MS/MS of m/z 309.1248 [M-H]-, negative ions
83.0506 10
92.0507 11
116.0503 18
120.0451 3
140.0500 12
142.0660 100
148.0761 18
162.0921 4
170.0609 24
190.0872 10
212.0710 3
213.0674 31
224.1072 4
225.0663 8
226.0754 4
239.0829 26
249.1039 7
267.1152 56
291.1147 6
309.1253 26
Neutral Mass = 310.1317
Formula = C18H18N2O3
Rdbe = 11
Groups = amide, alcohol, benzene ring, pyridine
Smiles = O=C(NC1CC12CC(O)C2)c1ccc(=O)n(-c2ccccc2)c1
Instrument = Bruker timsTOF Pro 2
Collision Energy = 20/40/60 eV combined
Ccs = 183.5
